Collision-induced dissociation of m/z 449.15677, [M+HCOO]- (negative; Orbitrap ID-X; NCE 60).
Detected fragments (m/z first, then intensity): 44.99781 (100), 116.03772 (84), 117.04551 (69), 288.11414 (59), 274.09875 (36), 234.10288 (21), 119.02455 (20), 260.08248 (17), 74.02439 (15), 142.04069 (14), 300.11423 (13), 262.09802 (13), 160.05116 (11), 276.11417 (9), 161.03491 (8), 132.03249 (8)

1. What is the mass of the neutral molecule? 404.1597
2. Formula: C21H20N6O3
3. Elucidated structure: O=C1COCC(CC2CN(C(=O)c3cccc(-n4cnnn4)c3)c3ccccc32)N1
